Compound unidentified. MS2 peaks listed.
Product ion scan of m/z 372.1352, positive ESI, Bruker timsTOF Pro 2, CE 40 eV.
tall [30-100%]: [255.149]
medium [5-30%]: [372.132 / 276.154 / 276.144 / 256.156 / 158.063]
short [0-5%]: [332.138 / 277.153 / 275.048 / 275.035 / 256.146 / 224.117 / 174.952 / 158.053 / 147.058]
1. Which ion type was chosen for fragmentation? [M+Na]+
2. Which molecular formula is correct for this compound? C17H23N3O3S
3. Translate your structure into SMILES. Cn1cc(C(=O)N2CCCCC2CNS(C)(=O)=O)c2ccccc21
